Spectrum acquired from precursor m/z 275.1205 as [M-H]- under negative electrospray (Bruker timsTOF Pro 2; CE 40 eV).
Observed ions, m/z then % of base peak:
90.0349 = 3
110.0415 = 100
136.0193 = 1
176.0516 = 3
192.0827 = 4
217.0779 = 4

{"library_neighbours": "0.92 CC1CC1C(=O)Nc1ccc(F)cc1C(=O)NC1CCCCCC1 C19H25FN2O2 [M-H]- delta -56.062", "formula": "C15H17FN2O2", "fragments": "217.0779 C12H10FN2O-, 192.0827 C11H11FNO-, 176.0516 C10H7FNO-, 110.0415 C6H5FN-, 90.0349 C6H4N-", "groups": "amide; benzene ring; aryl fluoride", "smiles": "c1(F)ccc(NC(=O)C2CC2C)c(C(=O)NC2CC2)c1"}
